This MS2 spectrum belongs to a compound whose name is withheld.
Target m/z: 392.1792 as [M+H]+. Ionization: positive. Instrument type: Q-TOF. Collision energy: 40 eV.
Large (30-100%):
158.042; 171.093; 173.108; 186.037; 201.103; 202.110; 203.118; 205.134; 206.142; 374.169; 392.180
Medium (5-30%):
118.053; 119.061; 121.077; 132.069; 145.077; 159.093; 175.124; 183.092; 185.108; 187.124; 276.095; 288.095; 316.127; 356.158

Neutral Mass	391.1707
Precursor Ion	C20H24F2N3O3+
Formula	C20H23F2N3O3
Smiles	O=C(Nc1ccccc1N1CCC(CO)CC1)c1ccnc(OCC(F)F)c1
